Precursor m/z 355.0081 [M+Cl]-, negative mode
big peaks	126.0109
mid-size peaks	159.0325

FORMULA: C15H13ClN2O2S
GROUPS: aniline nitrogen; benzene ring; aryl chloride
NAME: 1-(1,3-benzodioxol-5-ylmethyl)-3-(4-chlorophenyl)thiourea
SMILES: S=C(NCc1ccc2c(c1)OCO2)Nc1ccc(Cl)cc1
INSTRUMENT: Orbitrap ID-X
COLLISION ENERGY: 60% (normalized)
